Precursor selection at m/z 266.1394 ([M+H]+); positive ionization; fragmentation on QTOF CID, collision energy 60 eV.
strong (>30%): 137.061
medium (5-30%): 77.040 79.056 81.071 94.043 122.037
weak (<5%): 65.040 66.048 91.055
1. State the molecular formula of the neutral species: C14H19NO4
2. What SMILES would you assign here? c1(C)cc(CC)oc1C(=O)N1CCC(C)(C(=O)O)C1
